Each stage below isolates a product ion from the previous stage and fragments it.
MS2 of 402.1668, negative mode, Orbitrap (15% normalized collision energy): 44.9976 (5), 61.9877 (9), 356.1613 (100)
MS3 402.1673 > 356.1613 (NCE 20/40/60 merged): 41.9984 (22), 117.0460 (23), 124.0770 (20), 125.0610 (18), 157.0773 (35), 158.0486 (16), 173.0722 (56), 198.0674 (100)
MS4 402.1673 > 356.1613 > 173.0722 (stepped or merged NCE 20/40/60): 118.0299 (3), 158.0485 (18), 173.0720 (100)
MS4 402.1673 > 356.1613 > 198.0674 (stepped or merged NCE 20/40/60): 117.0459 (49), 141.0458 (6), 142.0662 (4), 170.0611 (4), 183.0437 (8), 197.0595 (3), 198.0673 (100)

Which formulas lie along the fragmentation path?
C20H24N3O6- -(CH2O2)-> C19H22N3O4- -(C9H13NO3)-> C10H9N2O-
C20H24N3O6- -(CH2O2)-> C19H22N3O4- -(C8H14O3)-> C11H8N3O-
adduct: [M+HCOO]-
formula: C19H23N3O4
smiles: COc1ccccc1-c1nn(C)cc1C(=O)NC1CCC(C(=O)O)CC1
